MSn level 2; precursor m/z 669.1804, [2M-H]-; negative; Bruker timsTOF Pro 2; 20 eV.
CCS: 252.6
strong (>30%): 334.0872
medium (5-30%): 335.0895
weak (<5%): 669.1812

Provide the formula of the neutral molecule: C15H17N3O4S
